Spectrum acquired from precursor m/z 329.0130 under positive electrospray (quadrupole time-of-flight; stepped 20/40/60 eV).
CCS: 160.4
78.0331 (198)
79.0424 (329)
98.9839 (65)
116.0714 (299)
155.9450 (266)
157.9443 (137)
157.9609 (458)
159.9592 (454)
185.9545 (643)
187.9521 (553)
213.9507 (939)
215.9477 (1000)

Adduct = [M+H]+
Formula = C12H13BrN2O4
Precursor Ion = C12H14BrN2O4+
Fragments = 213.9507 C7H5BrNO2+, 185.9545 C6H5BrNO+, 157.9609 C5H5BrN+
Smiles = O=C(O)C1CCN(C(=O)Cn2cc(Br)ccc2=O)C1
